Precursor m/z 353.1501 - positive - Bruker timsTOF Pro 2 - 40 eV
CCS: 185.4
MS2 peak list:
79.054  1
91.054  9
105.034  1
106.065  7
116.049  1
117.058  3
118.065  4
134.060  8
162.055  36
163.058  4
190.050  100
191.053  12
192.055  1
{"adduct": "[M+H]+", "formula": "C20H20N2O4", "smiles": "O=C(Nc1ccccc1OCC1CC1)c1cccc(N2CCOC2=O)c1"}
